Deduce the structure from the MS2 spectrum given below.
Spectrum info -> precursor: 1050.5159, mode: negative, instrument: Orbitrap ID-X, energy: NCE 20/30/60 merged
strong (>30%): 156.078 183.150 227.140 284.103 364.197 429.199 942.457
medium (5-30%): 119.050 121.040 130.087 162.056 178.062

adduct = [M-H]-
formula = C52H69N13O11
groups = carboxylic acid; amide; phenol; carbamate; guanidine; benzene ring; pyridine
smiles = CCC(C)C(NC(=O)C1CCCN1C(=O)C(Cc1cnc[nH]1)NC(=O)C(CCCCNC(=O)C(CCCN=C(N)N)NC(=O)OCc1ccccc1)NC(=O)C(Cc1ccc(O)cc1)NC(=O)c1cccnc1)C(=O)O
